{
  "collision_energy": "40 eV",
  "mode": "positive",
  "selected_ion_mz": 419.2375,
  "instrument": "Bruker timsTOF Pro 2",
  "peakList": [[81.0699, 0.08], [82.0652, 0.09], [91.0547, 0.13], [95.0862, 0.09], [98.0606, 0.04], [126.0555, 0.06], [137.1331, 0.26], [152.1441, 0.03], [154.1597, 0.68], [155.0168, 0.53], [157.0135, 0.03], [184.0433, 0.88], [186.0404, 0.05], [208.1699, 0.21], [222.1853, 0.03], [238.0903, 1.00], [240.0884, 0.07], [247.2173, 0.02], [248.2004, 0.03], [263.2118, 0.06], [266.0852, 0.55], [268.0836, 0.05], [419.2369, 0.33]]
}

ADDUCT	[M+H]+
NEUTRAL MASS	418.2290
PRECURSOR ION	C23H35N2O3S+
FRAGMENTS	238.0903 C12H16NO2S+; 184.0433 C8H10NO2S+; 154.1597 C10H20N+
FORMULA	C23H34N2O3S
RDBE	8
GROUPS	amide; sulfonamide; benzene ring; piperidine; pyrrolidine
SMILES	Cc1ccc(S(=O)(=O)N2CCC(C(=O)N3CC4(C)CC3CC(C)(C)C4)CC2)cc1
